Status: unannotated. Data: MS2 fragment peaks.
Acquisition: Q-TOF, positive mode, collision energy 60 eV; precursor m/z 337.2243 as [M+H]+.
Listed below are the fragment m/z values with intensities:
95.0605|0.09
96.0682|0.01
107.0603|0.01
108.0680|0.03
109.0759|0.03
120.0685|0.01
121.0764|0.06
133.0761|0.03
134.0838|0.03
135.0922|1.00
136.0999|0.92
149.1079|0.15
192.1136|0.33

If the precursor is [M+H]+, then M = 337.2243 - 1.0073 = 336.2170 Da.
We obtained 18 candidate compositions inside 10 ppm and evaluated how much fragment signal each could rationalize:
C17H28N4O3 +2.6 ppm, 97%
C15H25FN8 -4.8 ppm, 88%
C10H25FN10O2 +7.2 ppm, 42%
C22H28N2O -9.3 ppm, 85%
Formula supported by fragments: C17H28N4O3, +2.6 ppm, RDBE 6.
Fragment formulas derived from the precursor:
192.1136 C10H14N3O+, loss of C7H15NO2
149.1079 C9H13N2+, loss of C8H16N2O3
136.0999 C8H12N2+, loss of C9H17N2O3
135.0922 C8H11N2+, loss of C9H18N2O3
121.0764 C7H9N2+, loss of C10H20N2O3
108.0680 C6H8N2+, loss of C11H21N2O3
95.0605 C5H7N2+, loss of C12H22N2O3
Candidate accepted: CCOCC1CN(C(=O)NCC2CCCn3cc(C)nc32)CCO1, C17H28N4O3.
